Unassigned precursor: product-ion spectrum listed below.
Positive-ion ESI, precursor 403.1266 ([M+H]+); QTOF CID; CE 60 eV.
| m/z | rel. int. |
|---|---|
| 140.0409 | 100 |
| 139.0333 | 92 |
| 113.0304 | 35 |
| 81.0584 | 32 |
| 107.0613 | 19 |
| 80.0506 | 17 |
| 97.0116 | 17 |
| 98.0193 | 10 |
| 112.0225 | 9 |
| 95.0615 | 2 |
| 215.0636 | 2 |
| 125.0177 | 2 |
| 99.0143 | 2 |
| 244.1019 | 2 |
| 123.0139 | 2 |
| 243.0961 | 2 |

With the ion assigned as [M+H]+, the free molecule has mass 403.1266 - 1.0073 = 402.1193.
Formula: C19H22N4O2S2, +2.3 ppm, RDBE 11 (one of 182 candidates at 10 ppm).
Interpreting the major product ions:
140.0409 C6H8N2S+, loss of C13H15N2O2S
139.0333 C6H7N2S+, loss of C13H16N2O2S
113.0304 C5H7NS+, loss of C14H16N3O2S
112.0225 C5H6NS+, loss of C14H17N3O2S
80.0506 C5H6N+, loss of C14H17N3O2S2
The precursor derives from 1-ethyl-N-methyl-N-(6-phenyl-4,5,6,7-tetrahydro-1,3-benzothiazol-2-yl)-1H-pyrazole-4-sulfonamide (C19H22N4O2S2), SMILES CCn1cc(S(=O)(=O)N(C)c2nc3c(s2)CC(c2ccccc2)CC3)cn1.
